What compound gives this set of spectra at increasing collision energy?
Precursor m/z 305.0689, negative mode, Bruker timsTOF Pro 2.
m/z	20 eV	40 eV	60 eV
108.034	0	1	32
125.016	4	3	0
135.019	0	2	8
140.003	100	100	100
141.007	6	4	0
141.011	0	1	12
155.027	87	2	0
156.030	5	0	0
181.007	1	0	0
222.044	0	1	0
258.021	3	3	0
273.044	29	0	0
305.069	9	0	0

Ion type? [M-H]-
Assigned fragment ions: 273.044 C14H10ClN2O2-; 155.027 C8H8ClO-; 141.011 C7H6ClO-; 140.003 C7H5ClO-; 108.034 C5H4N2O-
Assigned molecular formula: C15H15ClN2O3
Report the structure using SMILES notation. c1cc(Cl)cc(CC(=O)Nc2ccc(OC)nc2)c1OC
